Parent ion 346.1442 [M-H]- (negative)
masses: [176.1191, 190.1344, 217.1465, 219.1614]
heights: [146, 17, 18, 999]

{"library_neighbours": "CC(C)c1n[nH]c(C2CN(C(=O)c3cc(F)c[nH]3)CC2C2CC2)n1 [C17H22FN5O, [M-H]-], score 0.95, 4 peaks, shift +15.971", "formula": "C17H22ClN5O", "precursor_ion": "C17H21ClN5O-", "fragments": "219.1614 C12H19N4-; 176.1191 C10H14N3-", "smiles": "CC(C)c1n[nH]c(C2CN(C(=O)c3cc(Cl)c[nH]3)CC2C2CC2)n1", "instrument": "Bruker timsTOF Pro 2", "collision_energy": "40 eV", "ccs": "195.9"}
